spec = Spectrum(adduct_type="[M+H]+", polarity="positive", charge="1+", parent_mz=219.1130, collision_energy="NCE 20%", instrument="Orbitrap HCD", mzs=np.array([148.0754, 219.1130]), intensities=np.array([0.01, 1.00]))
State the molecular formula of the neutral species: C12H14N2O2
RDB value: 7
What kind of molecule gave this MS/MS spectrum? Lupin alkaloids
What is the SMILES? O=CN1CC2CC(C1)c1cccc(=O)n1C2
Assigned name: N-Formylcytisine
Organisms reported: Spartium junceum, Maackia tashiroi, Ulex europaeus, Thermopsis lanceolata and 26 more
